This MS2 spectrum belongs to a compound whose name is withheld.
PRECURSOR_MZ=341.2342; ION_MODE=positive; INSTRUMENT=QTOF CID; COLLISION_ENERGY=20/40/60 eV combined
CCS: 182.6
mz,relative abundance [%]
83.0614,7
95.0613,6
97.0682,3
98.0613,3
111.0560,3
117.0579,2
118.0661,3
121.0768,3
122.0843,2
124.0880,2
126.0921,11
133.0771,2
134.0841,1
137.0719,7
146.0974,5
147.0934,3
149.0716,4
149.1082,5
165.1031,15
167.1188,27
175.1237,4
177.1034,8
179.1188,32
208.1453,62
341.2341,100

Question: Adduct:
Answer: [M+H]+
Question: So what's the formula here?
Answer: C20H28N4O
Question: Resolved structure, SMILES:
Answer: Cn1ccnc1C1OCCCC1CNCC1(c2ccccn2)CCC1
